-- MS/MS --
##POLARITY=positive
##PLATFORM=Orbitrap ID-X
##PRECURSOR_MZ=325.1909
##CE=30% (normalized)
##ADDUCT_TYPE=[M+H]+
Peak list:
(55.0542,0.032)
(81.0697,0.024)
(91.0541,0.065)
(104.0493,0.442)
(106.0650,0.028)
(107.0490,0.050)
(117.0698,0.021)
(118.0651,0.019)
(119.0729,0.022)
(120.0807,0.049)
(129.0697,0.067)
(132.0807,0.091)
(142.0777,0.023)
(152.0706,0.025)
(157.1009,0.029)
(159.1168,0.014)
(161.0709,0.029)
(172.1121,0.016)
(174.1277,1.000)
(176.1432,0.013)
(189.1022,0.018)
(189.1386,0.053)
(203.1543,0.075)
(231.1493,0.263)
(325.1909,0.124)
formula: C20H24N2O2
precursor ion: C20H25N2O2+
groups: amide, benzene ring
smiles: CCCCCC(=NNC(=O)COc1ccccc1)c1ccccc1
name: 2-PHENOXY-N'-[(1Z)-1-PHENYLHEXYLIDENE]ACETOHYDRAZIDE
